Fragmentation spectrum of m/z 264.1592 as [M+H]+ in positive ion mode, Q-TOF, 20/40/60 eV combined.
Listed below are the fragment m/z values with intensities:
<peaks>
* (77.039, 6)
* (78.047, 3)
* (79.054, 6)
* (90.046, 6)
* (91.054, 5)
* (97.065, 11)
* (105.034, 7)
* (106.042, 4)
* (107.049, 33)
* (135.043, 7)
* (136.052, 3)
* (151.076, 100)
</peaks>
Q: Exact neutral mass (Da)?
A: 263.1521
Q: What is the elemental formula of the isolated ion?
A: C15H22NO3+
Q: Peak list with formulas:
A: 151.076 C9H11O2+, 107.049 C7H7O+, 97.065 C6H9O+
Q: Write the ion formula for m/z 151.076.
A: C9H11O2+
Q: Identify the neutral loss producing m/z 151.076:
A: C6H11NO
Q: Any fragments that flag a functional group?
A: 107.049 = hydroxybenzyl; 91.054 = benzyl/tropylium; 77.039 = phenyl
Q: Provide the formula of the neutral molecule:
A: C15H21NO3
Q: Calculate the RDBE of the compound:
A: 6
Q: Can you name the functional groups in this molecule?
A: amide; methoxy; benzene ring
Q: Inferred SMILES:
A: COc1ccc(CNC(=O)C2CC2(C)C)cc1OC
